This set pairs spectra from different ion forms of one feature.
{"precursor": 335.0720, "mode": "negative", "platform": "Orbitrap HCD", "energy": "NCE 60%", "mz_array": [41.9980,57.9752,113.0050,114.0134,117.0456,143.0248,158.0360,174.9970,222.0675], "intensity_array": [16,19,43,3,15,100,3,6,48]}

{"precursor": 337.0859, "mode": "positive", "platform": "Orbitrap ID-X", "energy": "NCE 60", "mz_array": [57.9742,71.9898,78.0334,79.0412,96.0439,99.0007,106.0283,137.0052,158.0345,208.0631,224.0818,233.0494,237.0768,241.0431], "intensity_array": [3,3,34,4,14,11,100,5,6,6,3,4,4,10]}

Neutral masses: 336.0793 from 335.0720 as [M-H]-, 336.0786 from 337.0859 as [M+H]+.
formula	C16H12N6OS
fragments	from the [M-H]- precursor, 41.9980 CNO-
smiles	Cc1nnc2sc(-c3cccc(NC(=O)c4cccnc4)c3)nn12
